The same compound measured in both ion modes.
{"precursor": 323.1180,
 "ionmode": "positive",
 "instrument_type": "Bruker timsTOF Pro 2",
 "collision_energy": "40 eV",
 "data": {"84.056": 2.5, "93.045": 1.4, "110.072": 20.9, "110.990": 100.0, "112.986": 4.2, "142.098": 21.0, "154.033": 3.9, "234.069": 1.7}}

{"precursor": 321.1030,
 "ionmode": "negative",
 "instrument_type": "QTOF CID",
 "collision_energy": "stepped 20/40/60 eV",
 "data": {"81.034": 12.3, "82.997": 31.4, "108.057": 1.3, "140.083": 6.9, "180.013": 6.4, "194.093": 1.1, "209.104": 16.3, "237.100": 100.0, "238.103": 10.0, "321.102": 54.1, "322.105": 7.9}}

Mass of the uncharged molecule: 322.1107 from 323.1180 as [M+H]+; 322.1103 from 321.1030 as [M-H]-.
Q: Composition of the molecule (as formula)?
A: C14H18N4O3S
Q: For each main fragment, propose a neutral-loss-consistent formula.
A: from the [M+H]+ precursor, 154.033 C7H8NOS+; 142.098 C6H12N3O+; 110.990 C5H3OS+; 110.072 C5H8N3+
Q: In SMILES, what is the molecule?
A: COCCn1ccc(NC(=O)C(C)NC(=O)c2cccs2)n1
